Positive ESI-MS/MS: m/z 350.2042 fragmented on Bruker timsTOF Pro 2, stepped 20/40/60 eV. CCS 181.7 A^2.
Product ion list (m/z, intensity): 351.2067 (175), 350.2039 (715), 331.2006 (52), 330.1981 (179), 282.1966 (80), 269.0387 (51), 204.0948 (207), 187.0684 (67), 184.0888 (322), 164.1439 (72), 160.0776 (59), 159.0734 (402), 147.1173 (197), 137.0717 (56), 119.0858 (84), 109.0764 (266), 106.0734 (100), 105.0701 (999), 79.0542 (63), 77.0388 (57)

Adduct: [M+H]+
Formula: C19H25F2N3O
Smiles: Cc1cccc(C(C)(C)CNC(=O)Cc2c(C)nn(C(F)F)c2C)c1
